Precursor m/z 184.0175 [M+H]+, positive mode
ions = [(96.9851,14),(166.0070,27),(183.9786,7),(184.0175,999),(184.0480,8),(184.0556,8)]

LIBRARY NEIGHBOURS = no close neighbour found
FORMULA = C6H5N3O2S
GROUPS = carboxylic acid, imidazole
SMILES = n12cc(C(=O)O)nc1sc(C)n2
INSTRUMENT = Orbitrap ID-X
COLLISION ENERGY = 20% (normalized)
